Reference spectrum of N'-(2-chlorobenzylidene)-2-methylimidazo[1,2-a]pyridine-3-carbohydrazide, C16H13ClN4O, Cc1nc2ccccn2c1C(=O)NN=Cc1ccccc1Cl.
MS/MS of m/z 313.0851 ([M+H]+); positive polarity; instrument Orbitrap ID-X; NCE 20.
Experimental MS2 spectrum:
HIGH | 313.0849 [C16H14ClN4O+]
MID | 133.0758 [C8H9N2+] 176.0818 [C9H10N3O+]
LOW | 153.1021 174.0661 [C9H8N3O+]
